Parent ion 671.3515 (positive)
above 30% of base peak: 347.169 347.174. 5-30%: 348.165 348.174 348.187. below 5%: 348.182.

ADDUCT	[2M+Na]+
FORMULA	C16H20N8
INSTRUMENT	Bruker timsTOF Pro 2
COLLISION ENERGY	20 eV
CCS	254.7
